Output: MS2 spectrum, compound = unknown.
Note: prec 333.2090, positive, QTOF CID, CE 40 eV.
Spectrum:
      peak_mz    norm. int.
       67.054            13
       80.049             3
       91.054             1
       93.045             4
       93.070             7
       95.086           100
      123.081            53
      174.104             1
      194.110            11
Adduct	[M+H]+
Formula	C18H25FN4O
Smiles	O=C(NCC1CC(F)CN1Cc1cncnc1)C1=CCCCCC1
